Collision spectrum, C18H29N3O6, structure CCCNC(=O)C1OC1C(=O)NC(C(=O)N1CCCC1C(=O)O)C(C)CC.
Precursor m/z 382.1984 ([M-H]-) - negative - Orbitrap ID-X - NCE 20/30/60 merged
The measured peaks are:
mz,intensity
382.1970,93
267.1344,3
209.1290,8
182.0819,18
172.0615,3
168.1390,3
144.0665,6
138.0921,10
128.0714,7
114.0558,100
85.0165,4
81.0216,10
59.0135,4
41.9982,3
